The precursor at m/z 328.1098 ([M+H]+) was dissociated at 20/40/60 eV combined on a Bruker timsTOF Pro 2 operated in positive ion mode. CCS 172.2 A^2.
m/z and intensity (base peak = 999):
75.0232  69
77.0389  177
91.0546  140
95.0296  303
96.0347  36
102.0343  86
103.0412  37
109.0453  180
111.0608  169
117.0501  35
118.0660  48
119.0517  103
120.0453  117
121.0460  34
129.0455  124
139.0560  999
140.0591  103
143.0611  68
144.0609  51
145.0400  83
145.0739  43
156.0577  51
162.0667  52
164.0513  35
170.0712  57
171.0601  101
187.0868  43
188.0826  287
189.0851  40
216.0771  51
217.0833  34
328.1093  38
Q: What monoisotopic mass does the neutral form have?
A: 327.1019
Q: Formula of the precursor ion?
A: C17H15FN3O3+
Q: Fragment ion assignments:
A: 139.0560 C8H8FO+, 111.0608 C7H8F+, 109.0453 C7H6F+, 95.0296 C6H4F+, 77.0389 C6H5+
Q: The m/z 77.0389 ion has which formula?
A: C6H5+
Q: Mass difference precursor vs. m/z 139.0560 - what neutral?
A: C9H7N3O2
Q: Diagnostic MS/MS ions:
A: 109.0453 = fluorobenzyl; 77.0389 = phenyl
Q: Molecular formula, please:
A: C17H14FN3O3
Q: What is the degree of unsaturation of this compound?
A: 12
Q: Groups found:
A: amide, benzene ring, aryl fluoride
Q: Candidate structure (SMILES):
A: c1cc(F)ccc1OC(C)C(=O)Nc1nonc1-c1ccccc1
Q: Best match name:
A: 2-(4-fluorophenoxy)-N-(4-phenyl-1,2,5-oxadiazol-3-yl)propanamide
